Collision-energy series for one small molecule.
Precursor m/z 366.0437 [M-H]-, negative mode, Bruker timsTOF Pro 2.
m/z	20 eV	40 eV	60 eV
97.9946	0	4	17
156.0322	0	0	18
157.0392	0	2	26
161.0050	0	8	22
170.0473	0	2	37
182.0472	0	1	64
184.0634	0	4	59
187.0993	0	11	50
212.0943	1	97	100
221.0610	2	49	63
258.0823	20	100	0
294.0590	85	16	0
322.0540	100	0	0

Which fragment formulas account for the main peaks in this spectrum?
322.0540 C13H13ClN5OS-, 294.0590 C12H13ClN5S-, 258.0823 C12H12N5S-, 221.0610 C10H10ClN4-, 187.0993 C10H11N4-
Chemical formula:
C14H14ClN5O3S
Connectivity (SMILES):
O=C(O)c1csc(CNC(=O)c2nc(N3CCCC3)ncc2Cl)n1
